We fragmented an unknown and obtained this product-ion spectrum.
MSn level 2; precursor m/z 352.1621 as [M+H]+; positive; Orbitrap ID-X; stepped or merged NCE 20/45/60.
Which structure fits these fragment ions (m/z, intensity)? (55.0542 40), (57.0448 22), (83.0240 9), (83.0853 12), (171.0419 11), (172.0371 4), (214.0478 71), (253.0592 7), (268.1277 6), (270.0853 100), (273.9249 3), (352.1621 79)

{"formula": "C18H20F3N3O", "groups": "methoxy; aniline nitrogen; benzene ring; pyrimidine; trifluoromethyl", "smiles": "COc1cc(-c2ccc(C(F)(F)F)cc2)nc(NC2CCCCC2)n1"}
